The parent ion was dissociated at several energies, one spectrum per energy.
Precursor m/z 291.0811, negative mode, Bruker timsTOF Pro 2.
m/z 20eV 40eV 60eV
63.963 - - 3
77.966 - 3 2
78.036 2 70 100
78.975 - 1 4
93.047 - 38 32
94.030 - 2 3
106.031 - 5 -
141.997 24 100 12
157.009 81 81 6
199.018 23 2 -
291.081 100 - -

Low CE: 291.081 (C14H15N2O3S-) most intense. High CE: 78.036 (C5H4N-) most intense.
adduct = [M-H]-
fragments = 199.018 C7H7N2O3S-, 157.009 C5H5N2O2S-, 141.997 C5H4NO2S-, 78.036 C5H4N-
formula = C14H16N2O3S
smiles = O=S(=O)(NC(CO)Cc1ccccc1)c1cccnc1
